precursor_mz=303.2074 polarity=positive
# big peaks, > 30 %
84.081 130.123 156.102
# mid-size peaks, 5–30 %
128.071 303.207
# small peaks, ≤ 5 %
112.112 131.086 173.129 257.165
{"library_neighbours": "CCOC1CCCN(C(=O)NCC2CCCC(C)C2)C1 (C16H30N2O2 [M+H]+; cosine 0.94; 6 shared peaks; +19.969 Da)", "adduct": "[M+H]+", "formula": "C18H26N2O2", "fragments": "257.165 C16H21N2O+; 156.102 C8H14NO2+; 130.123 C7H16NO+; 128.071 C6H10NO2+; 84.081 C5H10N+", "smiles": "CCOC1CCN(C(=O)NC2CCc3ccccc3C2)CC1", "instrument": "Bruker timsTOF Pro 2", "collision_energy": "20 eV", "ccs": "176.3"}
